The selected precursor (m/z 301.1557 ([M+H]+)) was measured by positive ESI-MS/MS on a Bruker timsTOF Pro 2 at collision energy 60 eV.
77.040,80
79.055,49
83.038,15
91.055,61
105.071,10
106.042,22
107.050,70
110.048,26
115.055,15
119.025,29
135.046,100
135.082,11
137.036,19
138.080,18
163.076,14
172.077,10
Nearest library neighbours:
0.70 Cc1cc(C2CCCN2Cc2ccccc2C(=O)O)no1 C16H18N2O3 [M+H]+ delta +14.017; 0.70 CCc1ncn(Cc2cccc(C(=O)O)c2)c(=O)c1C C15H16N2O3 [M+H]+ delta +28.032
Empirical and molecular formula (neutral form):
C17H20N2O3
Annotate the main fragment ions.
135.046 C8H7O2+, 107.050 C7H7O+, 77.040 C6H5+
double_bond_equivalents:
9
Annotated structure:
CCOc1cc(C(=O)Nc2ccc(=O)n(CC)c2)ccc1C
